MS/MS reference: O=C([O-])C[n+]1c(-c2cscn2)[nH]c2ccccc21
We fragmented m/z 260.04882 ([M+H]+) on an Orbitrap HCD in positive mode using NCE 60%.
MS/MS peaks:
[
129.04457 <321> [C8H5N2+]
143.06023 <175> [C9H7N2+]
145.07605 <217>
147.05515 <222> [C8H7N2O+]
156.06802 <439>
170.07120 <168>
174.02460 <347>
175.03223 <146>
187.03235 <999>
189.04793 <282>
202.04335 <139> [C10H8N3S+]
214.04332 <643> [C11H8N3S+]
]
